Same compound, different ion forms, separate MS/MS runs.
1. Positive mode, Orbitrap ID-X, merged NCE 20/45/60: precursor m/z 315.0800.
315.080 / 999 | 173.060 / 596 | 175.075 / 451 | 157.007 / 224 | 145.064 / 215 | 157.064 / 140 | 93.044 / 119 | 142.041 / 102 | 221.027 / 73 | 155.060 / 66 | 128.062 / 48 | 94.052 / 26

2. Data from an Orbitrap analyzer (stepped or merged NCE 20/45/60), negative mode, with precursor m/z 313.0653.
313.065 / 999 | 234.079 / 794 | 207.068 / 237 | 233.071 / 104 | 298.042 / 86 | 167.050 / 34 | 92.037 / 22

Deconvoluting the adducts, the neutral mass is 314.0727 from 315.0800 as [M+H]+, 314.0726 from 313.0653 as [M-H]-.
Provide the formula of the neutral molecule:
C16H14N2O3S
Can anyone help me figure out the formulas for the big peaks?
from the [M+H]+ precursor, 157.064 C11H9O+; 157.007 C5H5N2O2S+; 145.064 C10H9O+; 142.041 C10H6O+; 93.044 C5H5N2+
Resolved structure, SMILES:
COc1ccc(S(=O)(=O)Nc2ccncc2)c2ccccc12
Putative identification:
4-methoxy-N-(pyridin-4-yl)naphthalene-1-sulfonamide
